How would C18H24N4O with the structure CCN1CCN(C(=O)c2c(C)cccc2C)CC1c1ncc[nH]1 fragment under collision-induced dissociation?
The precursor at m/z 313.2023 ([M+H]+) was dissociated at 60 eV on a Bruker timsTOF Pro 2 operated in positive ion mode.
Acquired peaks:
#mass	Abund
77.0394	16
79.0548	15
103.0545	11
105.0703	100
133.0654	42
Ion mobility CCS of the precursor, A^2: 170.0
